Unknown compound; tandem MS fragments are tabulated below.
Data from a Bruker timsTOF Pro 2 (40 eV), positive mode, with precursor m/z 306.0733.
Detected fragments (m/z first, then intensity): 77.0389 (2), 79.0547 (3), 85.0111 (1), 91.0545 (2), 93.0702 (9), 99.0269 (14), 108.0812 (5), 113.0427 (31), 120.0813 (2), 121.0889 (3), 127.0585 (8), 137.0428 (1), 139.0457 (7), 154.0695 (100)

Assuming [M+H]+, what neutral mass results? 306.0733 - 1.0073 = 305.0660 Da.
61 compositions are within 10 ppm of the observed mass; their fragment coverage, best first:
C16H10F3NO2 -1.1 ppm, 100%
C14H15N3OS2 +1.2 ppm, 100%
C9H10F3N7S -3.4 ppm, 100%
C11H13F6NS -4.2 ppm, 100%
C14H15N3OS2 and C16H10F3NO2 tie on the fragments. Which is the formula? C14H15N3OS2 (+1.2 ppm, RDBE 9).
Interpretation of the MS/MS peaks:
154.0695 C8H12NS+, loss of C6H4N2OS
139.0457 C7H9NS+, loss of C7H7N2OS
It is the C14H15N3OS2 compound drawn as CC(C)(C)c1csc(Cn2cnc3sccc3c2=O)n1.
